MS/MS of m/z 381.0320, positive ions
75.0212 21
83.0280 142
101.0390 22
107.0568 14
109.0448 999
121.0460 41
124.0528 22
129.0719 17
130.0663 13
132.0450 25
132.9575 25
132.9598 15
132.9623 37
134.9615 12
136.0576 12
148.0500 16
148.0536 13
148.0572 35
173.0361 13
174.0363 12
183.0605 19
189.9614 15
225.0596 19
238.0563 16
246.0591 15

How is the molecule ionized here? [M+H]+
Formulas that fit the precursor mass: C16H11Cl2FN4O2 (+1.1 ppm), C14H9F5N2O3S (-1.8 ppm), C10H12ClF3N2O8 (+3.4 ppm), C17H11F2O6P (-3.7 ppm), C9H12F3N2O9P (+3.9 ppm); 207 CHNOPSFCl formulas within 10 ppm
Provide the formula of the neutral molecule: C16H11Cl2FN4O2
For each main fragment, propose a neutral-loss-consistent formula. 109.0448 C7H6F+
Resolved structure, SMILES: O=C(Nc1cc(Cl)c(O)c(Cl)c1)c1cn(Cc2cccc(F)c2)nn1
MS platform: Bruker timsTOF Pro 2
CE: 60 eV
Collision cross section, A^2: 185.5
